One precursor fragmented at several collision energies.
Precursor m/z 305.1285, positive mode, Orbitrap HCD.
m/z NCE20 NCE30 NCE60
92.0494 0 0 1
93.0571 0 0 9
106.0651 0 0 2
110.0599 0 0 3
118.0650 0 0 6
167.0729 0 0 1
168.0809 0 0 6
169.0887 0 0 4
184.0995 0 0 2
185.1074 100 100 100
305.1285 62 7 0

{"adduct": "[M+H]+", "formula": "C19H16N2O2", "smiles": "O=C(Nc1ccc(Cc2ccncc2)cc1)c1ccccc1O"}
